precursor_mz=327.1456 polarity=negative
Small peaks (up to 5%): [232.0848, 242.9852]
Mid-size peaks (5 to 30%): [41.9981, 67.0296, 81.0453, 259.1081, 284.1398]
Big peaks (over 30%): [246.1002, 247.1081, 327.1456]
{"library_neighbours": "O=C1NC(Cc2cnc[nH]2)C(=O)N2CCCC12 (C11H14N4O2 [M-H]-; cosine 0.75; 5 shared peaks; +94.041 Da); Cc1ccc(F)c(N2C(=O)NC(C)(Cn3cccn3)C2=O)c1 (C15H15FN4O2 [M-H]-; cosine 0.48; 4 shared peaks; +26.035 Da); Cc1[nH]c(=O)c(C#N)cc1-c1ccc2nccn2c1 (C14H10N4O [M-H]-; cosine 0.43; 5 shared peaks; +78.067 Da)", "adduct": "[M-H]-", "formula": "C17H20N4O3", "fragments": "284.1398 C16H18N3O2-; 247.1081 C13H15N2O3-; 246.1002 C13H14N2O3-", "diagnostic_ions": "41.9981 = cyanate", "smiles": "COc1cccc(CCCN2C(=O)NC(Cc3cnc[nH]3)C2=O)c1", "instrument": "Orbitrap ID-X", "collision_energy": "30% (normalized)"}
